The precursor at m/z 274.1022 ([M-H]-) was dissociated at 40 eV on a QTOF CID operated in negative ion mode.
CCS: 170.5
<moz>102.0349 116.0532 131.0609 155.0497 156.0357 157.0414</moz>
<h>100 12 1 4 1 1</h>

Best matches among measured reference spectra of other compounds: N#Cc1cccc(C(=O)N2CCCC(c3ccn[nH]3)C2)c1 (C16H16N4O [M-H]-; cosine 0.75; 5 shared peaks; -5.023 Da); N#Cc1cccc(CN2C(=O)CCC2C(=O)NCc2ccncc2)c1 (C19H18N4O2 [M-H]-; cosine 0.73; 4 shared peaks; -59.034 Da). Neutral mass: 275.1092. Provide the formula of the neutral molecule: C14H17N3OS. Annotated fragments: 116.0532 C5H10NS-; 102.0349 C7H4N-. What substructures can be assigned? nitrile, urea, thioether, benzene ring. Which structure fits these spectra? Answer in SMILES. N#Cc1cccc(CNC(=O)NC2CCCSC2)c1.
